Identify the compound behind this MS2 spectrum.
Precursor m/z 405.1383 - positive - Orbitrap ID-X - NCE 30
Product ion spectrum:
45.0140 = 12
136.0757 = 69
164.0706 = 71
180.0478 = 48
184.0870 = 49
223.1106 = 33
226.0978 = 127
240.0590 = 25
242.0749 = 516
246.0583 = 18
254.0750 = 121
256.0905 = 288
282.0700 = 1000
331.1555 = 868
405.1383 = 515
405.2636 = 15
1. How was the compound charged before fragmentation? [M+H]+
2. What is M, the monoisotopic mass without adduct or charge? 404.1307
3. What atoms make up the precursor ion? C22H21N4O2S+
4. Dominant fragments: 282.0700 C15H12N3OS+; 256.0905 C14H14N3S+; 242.0749 C13H12N3S+
5. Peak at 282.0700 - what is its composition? C15H12N3OS+
6. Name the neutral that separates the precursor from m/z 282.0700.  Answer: C7H9NO
7. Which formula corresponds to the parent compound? C22H20N4O2S
8. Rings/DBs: 15
9. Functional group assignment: amide; methoxy; thioether; benzene ring; pyrazole; pyrimidine
10. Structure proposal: COc1ccc(NC(=O)CSc2cc(C)nc3c(-c4ccccc4)cnn23)cc1
